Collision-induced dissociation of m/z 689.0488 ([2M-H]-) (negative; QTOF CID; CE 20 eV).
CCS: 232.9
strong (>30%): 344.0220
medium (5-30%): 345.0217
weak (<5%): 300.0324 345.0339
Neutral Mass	345.0283
Formula	C14H10F3NO4S
